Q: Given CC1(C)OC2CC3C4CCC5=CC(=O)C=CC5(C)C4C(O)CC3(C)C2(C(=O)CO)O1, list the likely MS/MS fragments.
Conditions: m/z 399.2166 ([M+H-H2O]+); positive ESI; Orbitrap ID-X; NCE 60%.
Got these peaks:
mz_array = [81.0695, 91.0537, 93.0694, 105.0695, 119.0850, 121.0644, 135.0802, 143.0850, 145.0644, 147.0799, 158.0721, 159.0800, 171.0801, 173.0957, 192.0928, 193.1003, 209.0956, 210.1038, 211.1114];
intensity_array = [13, 27, 11, 16, 20, 43, 11, 12, 14, 100, 16, 14, 32, 33, 14, 13, 12, 15, 44];
assignment = ["C6H9+", "C7H7+", "C7H9+", "C8H9+", "C9H11+", "C8H9O+", "C9H11O+", "C11H11+", "C10H9O+", "C10H11O+", "C11H10O+", "C11H11O+", "C12H11O+", "C12H13O+", "C15H12+", "C15H13+", "C15H13O+", "C15H14O+", "C15H15O+"]
